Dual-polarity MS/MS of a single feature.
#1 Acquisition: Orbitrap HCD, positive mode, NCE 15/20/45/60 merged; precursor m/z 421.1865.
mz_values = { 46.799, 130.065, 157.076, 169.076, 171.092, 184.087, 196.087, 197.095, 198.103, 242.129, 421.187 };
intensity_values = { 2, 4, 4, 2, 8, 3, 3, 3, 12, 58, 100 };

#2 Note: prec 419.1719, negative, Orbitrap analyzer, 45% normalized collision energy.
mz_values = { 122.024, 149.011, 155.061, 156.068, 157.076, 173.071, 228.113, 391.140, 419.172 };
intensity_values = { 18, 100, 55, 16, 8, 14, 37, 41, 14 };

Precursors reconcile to 420.1792 from 421.1865 as [M+H]+; 420.1792 from 419.1719 as [M-H]-.
Q: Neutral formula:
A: C23H24N4O4
Q: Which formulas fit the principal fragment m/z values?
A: from the [M-H]- precursor, 391.140 C21H19N4O4-; 228.113 C13H14N3O-; 156.068 C10H8N2-; 155.061 C10H7N2-; 122.024 C6H4NO2-
Q: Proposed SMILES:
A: O=C(Cn1cc(-c2ccccc2)c(N2CCOCC2)n1)Nc1ccc2c(c1)OCCO2
